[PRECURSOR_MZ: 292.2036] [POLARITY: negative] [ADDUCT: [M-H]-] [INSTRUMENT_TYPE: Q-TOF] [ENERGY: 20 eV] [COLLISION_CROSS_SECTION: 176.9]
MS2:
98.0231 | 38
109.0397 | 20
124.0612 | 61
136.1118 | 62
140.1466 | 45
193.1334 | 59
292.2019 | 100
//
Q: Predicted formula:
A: C16H27N3O2
Q: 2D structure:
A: N(C)(C(=O)Nc1c(CC)noc1C)C(C)C1CCCCC1
Q: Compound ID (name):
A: 1-(1-cyclohexylethyl)-3-(3-ethyl-5-methyl-1,2-oxazol-4-yl)-1-methylurea
